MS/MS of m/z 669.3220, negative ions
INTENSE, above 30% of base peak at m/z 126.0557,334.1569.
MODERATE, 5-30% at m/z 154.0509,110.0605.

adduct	[2M-H]-
neutral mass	335.1645
formula	C17H22FN3O3
fragments	334.1569 C17H21FN3O3-, 154.0509 C7H8NO3-, 126.0557 C6H8NO2-, 110.0605 C6H8NO-
groups	carboxylic acid, amide, tertiary amine, aniline nitrogen, benzene ring, piperazine, pyrrolidine
smiles	C1CN(C(=O)CN2CCCC2C(=O)O)CCN1c1ccc(F)cc1
instrument	Bruker timsTOF Pro 2
collision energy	60 eV
ccs	249.2
